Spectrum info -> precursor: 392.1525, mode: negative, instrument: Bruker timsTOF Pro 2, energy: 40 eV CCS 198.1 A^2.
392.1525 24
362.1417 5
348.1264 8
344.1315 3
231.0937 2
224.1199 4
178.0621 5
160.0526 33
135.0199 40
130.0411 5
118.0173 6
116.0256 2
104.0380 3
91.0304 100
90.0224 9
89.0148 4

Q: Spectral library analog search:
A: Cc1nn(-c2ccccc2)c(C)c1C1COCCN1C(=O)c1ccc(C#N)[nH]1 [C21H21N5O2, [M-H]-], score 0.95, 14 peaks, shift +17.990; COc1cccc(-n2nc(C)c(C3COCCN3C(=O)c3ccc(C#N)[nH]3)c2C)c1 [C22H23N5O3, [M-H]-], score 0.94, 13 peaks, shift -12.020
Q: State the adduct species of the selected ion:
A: [M-H]-
Q: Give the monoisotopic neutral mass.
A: 393.1601
Q: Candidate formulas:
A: C21H20FN5O2 (-0.8 ppm), C14H25F5N3O2P (-1.7 ppm), C15H26Cl2FN7 (-3.3 ppm), C18H24FN5O2S (-9.4 ppm); 103 CHNOPSFCl formulas within 10 ppm
Q: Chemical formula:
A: C21H20FN5O2
Q: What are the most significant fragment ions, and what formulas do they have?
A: 362.1417 C20H17FN5O-, 348.1264 C19H15FN5O-, 91.0304 C5H3N2-
Q: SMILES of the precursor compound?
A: Cc1nn(-c2ccccc2F)c(C)c1C1COCCN1C(=O)c1ccc(C#N)[nH]1
Q: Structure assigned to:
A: 5-{3-[1-(2-fluorophenyl)-3,5-dimethyl-1H-pyrazol-4-yl]morpholine-4-carbonyl}-1H-pyrrole-2-carbonitrile
